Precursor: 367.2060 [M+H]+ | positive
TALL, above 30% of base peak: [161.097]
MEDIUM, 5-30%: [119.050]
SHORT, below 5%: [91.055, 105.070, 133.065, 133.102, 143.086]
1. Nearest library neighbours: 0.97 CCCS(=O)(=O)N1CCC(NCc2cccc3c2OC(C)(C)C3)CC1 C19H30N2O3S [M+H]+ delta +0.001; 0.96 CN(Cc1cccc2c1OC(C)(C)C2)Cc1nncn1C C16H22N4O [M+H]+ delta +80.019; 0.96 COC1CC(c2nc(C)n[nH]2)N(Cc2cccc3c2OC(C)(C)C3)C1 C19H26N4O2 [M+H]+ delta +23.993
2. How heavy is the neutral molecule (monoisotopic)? 366.1977
3. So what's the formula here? C19H30N2O3S
4. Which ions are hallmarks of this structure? 91.055 = benzyl/tropylium
5. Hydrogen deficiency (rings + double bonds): 6
6. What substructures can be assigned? tertiary amine; sulfonamide; benzene ring; piperidine
7. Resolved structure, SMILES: CCCS(=O)(=O)NC1CCN(Cc2cccc3c2OC(C)(C)C3)CC1
8. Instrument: Bruker timsTOF Pro 2
9. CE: 40 eV
10. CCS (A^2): 190.6
